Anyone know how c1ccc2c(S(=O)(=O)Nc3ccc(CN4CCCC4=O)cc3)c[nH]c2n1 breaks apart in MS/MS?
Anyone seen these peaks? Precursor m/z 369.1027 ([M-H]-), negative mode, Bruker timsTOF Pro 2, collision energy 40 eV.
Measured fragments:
84.045:3[C4H6NO-] 116.037:33 117.045:100[C7H5N2-] 132.032:18 180.000:17[C7H4N2O2S-] 220.088:2
